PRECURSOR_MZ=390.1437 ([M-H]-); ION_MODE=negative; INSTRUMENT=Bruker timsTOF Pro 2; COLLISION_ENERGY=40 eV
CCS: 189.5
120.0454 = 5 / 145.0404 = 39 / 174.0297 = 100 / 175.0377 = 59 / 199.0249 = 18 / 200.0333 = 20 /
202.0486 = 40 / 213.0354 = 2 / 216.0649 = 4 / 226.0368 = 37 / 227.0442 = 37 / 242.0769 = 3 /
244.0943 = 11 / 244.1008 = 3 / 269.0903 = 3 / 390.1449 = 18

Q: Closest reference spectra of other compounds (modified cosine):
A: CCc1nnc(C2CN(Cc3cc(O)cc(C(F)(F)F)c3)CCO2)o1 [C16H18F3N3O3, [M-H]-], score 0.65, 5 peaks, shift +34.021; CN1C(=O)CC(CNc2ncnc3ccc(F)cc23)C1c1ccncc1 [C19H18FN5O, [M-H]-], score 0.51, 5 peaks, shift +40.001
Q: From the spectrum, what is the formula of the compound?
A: C20H20F3N3O2
Q: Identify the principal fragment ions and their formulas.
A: 216.0649 C10H9F3NO-, 202.0486 C9H7F3NO-, 200.0333 C9H5F3NO-, 175.0377 C8H6F3O-, 145.0404 C8H5N2O-
Q: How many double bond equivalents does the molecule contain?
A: 11
Q: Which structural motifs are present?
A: phenol, tertiary amine, benzene ring, trifluoromethyl
Q: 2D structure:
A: CC(C)N(Cc1cc(O)cc(C(F)(F)F)c1)Cc1nnc(-c2ccccc2)o1
